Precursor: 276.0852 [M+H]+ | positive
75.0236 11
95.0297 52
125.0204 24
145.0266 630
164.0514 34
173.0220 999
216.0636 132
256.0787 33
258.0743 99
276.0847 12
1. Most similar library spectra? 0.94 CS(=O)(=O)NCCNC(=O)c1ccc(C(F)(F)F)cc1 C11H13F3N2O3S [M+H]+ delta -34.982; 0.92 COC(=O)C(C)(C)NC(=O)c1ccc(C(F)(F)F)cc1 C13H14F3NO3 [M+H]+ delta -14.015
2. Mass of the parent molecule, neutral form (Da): 275.0769
3. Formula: C12H12F3NO3
4. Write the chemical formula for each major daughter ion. 258.0743 C12H11F3NO2+; 256.0787 C12H12F2NO3+; 216.0636 C10H9F3NO+; 173.0220 C8H4F3O+; 145.0266 C7H4F3+
5. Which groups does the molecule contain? carboxylic acid, amide, benzene ring, trifluoromethyl
6. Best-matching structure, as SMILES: CN(CCC(=O)O)C(=O)c1ccccc1C(F)(F)F
7. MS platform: Bruker timsTOF Pro 2
8. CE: stepped 20/40/60 eV
9. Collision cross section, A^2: 150.3
